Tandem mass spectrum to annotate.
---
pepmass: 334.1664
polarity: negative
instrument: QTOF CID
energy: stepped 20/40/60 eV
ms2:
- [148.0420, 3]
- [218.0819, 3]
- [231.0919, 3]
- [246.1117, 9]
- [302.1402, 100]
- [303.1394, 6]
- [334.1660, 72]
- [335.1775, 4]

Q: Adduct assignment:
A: [M-H]-
Q: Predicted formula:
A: C18H25NO5
Q: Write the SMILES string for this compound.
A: COc1cc(C(=O)N2CCCC(CCC(=O)O)C2)cc(OC)c1C
